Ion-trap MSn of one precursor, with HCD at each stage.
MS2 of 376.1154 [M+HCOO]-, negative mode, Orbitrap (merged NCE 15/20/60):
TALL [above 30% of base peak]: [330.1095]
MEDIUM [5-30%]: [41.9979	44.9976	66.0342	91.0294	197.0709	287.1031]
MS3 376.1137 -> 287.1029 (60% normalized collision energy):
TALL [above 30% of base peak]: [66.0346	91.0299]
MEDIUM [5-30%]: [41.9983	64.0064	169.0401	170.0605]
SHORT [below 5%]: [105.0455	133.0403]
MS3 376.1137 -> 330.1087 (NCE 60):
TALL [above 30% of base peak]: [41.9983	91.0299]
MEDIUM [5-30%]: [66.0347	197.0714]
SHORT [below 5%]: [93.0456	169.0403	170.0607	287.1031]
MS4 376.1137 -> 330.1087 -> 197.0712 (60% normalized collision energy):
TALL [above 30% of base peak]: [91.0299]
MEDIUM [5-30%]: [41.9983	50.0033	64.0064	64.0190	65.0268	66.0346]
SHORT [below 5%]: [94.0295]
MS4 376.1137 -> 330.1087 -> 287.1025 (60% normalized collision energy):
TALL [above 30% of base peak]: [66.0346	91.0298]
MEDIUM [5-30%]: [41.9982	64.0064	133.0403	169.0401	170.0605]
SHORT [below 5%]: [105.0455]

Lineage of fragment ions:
C17H18N3O7- -(C2H3NO3)-> C15H15N2O4-
C17H18N3O7- -(CH2O2)-> C16H16N3O5- -(CHNO)-> C15H15N2O4-
FORMULA: C16H17N3O5
CLASS: Pyrimidine 2-deoxyribonucleosides
SMILES: O=C(Nc1ccn(C2CC(O)C(CO)O2)c(=O)n1)c1ccccc1
NAME: N4-Benzoyl-2'-deoxycytidine
